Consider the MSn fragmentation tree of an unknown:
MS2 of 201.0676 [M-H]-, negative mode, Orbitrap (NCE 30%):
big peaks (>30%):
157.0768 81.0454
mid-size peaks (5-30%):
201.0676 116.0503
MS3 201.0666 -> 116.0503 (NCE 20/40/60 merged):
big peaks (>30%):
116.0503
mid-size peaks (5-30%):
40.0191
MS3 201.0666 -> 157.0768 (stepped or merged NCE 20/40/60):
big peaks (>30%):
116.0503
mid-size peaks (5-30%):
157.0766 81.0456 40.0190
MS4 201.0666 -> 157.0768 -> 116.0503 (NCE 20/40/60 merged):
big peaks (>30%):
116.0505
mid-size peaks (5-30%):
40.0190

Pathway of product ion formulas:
C11H9N2O2- -(CO2)-> C10H9N2- -(C2H3N)-> C8H6N-
Elemental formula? C11H10N2O2. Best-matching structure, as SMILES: c1cc(C(=O)O)cc(-n2ccc(C)n2)c1.
